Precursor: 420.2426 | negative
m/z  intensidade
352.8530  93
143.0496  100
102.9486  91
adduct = [M+Cl]-
candidate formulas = C15H37ClFN7O (0.0 ppm), C14H37FN7O2P (+0.4 ppm), C23H35N3O2 (+0.7 ppm), C20H36FN3O3 (-2.3 ppm), C21H40NO3P (-3.6 ppm); 14 CHNOPSFCl formulas within 5 ppm
formula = C23H35N3O2
smiles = C(CNC(=O)CC1CCN(C(=O)c2[nH]c(C)c(C)c2C)CC1)C1=CCCCC1
name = N-[2-(CYCLOHEX-1-EN-1-YL)ETHYL]-2-[1-(3,4,5-TRIMETHYL-1H-PYRROLE-2-CARBONYL)PIPERIDIN-4-YL]ACETAMIDE
instrument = Orbitrap ID-X
collision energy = merged NCE 15/20/60
